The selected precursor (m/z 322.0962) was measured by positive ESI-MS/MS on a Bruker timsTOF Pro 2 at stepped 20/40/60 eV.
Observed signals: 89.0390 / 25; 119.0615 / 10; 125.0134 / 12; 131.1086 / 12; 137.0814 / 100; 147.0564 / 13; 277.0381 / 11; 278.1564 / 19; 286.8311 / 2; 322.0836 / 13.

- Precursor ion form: [M+H]+
- Based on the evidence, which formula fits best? C15H16ClN3O3
- SMILES: O=C(COCc1ccccc1Cl)N1CCCC1c1ncon1
- Any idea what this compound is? 2-[(2-chlorophenyl)methoxy]-1-[2-(1,2,4-oxadiazol-3-yl)pyrrolidin-1-yl]ethan-1-one
